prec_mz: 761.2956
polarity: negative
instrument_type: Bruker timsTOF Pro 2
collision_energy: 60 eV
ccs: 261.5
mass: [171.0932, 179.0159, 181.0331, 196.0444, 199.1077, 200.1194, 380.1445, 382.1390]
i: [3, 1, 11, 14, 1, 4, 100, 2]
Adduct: [2M-H]-
Formula: C21H23N3O2S
Fragments: 200.1194 C12H14N3-, 196.0444 C9H10NO2S-, 181.0331 C9H9O2S-, 171.0932 C11H11N2-
Smiles: O=S(=O)(c1ccc2c(c1)CCC2)N1CCC(c2nc3ccccc3[nH]2)CC1
